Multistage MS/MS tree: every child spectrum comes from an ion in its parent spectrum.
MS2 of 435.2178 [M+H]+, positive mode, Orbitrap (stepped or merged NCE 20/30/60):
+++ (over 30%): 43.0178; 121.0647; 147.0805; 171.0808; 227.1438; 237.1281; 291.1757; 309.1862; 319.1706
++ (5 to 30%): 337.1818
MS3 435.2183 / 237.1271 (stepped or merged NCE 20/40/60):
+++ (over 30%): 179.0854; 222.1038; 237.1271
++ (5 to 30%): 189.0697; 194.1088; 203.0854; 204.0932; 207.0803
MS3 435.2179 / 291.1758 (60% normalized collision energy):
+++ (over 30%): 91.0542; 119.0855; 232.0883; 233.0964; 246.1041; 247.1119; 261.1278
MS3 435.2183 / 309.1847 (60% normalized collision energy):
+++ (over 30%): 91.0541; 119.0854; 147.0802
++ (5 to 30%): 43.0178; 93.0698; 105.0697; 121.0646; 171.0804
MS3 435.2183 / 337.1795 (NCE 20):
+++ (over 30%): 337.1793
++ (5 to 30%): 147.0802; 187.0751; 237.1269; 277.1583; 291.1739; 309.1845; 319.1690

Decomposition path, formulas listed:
C24H32FO6+, minus C7H15FO5 gives C17H17O+
C24H32FO6+, minus C6H8O4 gives C18H24FO2+
C24H32FO6+, minus C3H7FO4 gives C21H25O2+
C24H32FO6+, minus C2H7FO3 gives C22H25O3+
Question: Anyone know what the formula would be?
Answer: C24H31FO6
Question: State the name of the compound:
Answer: Dexamethasone acetate
Question: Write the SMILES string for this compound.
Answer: CC(=O)OCC(=O)C1(O)C(C)CC2C3CCC4=CC(=O)C=CC4(C)C3(F)C(O)CC21C
